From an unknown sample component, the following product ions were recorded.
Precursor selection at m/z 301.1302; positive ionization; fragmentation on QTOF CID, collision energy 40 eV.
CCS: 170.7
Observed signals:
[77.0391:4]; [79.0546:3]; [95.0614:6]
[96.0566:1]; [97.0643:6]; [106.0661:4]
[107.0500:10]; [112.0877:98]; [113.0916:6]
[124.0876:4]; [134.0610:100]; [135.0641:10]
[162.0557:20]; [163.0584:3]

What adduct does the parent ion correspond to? [M+H]+
Elemental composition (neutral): C15H16N4O3
Structure, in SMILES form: Cc1cc(NC(=O)CN2C(=O)COc3ccccc32)n(C)n1
